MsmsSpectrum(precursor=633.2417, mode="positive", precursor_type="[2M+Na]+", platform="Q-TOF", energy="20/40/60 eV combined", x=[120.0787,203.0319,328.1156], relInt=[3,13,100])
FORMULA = C16H19NO5
PRECURSOR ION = C32H38N2NaO10+
FRAGMENTS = 328.1156 C16H19NNaO5+, 203.0319 C9H8NaO4+
SMILES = OC(=O)C1(NC(=O)C2COc3ccccc3O2)CCCCC1
